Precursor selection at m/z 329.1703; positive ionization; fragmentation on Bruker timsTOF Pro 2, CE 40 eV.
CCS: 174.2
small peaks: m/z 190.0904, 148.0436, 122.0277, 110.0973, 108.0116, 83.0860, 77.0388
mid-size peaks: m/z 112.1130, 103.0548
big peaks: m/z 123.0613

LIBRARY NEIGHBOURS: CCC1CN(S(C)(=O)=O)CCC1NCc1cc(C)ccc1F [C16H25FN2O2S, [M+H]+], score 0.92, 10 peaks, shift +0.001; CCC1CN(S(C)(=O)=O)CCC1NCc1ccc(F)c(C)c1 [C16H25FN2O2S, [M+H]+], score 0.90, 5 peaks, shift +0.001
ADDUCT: [M+H]+
CANDIDATE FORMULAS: C11H21ClN10 (-2.7 ppm), C16H25FN2O2S (+2.9 ppm), C16H28N2OS2 (-3.9 ppm), C16H20N6O2 (-5.3 ppm), C17H26FO3P (+8.1 ppm); 41 CHNOPSFCl formulas within 10 ppm
FORMULA: C16H25FN2O2S
GROUPS: secondary amine, sulfonamide, benzene ring, piperidine, aryl fluoride
SMILES: CCC1CN(S(C)(=O)=O)CCC1NCc1ccc(C)c(F)c1
